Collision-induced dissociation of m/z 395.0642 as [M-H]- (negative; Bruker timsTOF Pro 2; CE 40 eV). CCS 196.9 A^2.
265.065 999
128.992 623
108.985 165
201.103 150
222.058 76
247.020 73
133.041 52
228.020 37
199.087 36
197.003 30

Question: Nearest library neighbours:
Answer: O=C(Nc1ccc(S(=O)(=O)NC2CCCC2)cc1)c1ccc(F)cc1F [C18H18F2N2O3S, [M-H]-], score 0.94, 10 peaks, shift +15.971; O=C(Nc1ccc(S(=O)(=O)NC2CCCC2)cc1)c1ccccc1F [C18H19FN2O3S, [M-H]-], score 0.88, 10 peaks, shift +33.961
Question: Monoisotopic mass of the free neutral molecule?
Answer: 396.0711
Question: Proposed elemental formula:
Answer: C18H18ClFN2O3S
Question: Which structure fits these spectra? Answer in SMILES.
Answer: O=C(Nc1ccc(S(=O)(=O)NC2CCCC2)cc1)c1ccc(Cl)cc1F
Question: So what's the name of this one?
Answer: 4-chloro-N-[4-(cyclopentylsulfamoyl)phenyl]-2-fluorobenzamide
